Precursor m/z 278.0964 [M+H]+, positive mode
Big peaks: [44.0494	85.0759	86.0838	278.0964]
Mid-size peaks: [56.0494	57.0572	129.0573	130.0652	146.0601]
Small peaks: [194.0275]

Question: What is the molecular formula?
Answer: C13H15N3O2S
Question: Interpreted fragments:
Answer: 130.0652 C9H8N+, 129.0573 C9H7N+, 86.0838 C4H10N2+, 85.0759 C4H9N2+, 57.0572 C3H7N+, 56.0494 C3H6N+, 44.0494 C2H6N+
Question: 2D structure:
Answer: O=S(=O)(c1cccc2cnccc12)N1CCNCC1
Question: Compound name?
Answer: C-1
Question: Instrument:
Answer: Orbitrap ID-X
Question: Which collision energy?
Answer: NCE 20/45/60 merged
